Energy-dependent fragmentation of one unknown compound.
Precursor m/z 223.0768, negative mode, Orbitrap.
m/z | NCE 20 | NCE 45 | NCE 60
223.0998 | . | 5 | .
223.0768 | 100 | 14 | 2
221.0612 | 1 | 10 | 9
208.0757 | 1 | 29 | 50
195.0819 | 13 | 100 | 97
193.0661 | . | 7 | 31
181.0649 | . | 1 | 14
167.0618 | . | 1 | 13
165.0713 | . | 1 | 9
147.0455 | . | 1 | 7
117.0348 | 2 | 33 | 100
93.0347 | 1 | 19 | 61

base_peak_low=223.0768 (C15H11O2-); base_peak_high=117.0348 (C8H5O-)
Adduct	[M-H]-
Fragments	195.0819 C14H11O-; 117.0348 C8H5O-; 93.0347 C6H5O-
Formula	C15H12O2
Np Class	Shikimates and Phenylpropanoids / Flavonoids / Chalcones
Name	2'-Hydroxychalcone
Smiles	c1(C=CC(=O)c2ccccc2O)ccccc1
